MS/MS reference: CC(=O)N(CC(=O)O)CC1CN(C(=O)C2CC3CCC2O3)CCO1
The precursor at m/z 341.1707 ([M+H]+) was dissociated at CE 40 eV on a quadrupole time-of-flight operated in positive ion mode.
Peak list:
strong (>30%): 175.108 [C7H15N2O3+] 100.076 [C5H10NO+] 79.055 [C6H7+]
medium (5-30%): 155.082 [C7H11N2O2+] 97.066 [C6H9O+] 217.119 [C9H17N2O4+] 299.161 [C14H23N2O5+] 243.098 [C10H15N2O5+] 281.150 [C14H21N2O4+] 107.050 [C7H7O+] 98.061 [C5H8NO+] 114.056 [C5H8NO2+] 81.034 [C5H5O+] 88.040 [C3H6NO2+] 77.039 [C6H5+] 253.155 [C13H21N2O3+]
CCS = 176.3
